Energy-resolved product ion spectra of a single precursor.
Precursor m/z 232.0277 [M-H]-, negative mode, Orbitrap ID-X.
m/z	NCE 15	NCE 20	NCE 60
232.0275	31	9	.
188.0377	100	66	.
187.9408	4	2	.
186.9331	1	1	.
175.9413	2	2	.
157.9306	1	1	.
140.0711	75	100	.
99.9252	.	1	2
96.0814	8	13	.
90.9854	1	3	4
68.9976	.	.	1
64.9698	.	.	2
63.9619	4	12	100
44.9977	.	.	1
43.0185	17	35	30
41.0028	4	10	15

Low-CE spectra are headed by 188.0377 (C7H10NO3S-); high-CE spectra are headed by 63.9619 (O2S-).
Which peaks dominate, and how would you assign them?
188.0377 C7H10NO3S-; 140.0711 C7H10NO2-; 96.0814 C6H10N-; 63.9619 O2S-; 43.0185 C2H3O-; 41.0028 C2HO-
What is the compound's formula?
C8H11NO5S
Chemotaxonomic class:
Carboxylic acids and derivatives / Amino acids, peptides, and analogues
SMILES:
CC1(C)C(C(=O)O)N2C(=O)CC2S1(=O)=O
Record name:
Sulbactam
